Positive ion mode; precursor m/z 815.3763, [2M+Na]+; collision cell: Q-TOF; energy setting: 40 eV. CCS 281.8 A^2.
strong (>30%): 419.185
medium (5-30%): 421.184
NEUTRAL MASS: 396.1944
FORMULA: C17H28N6O3S
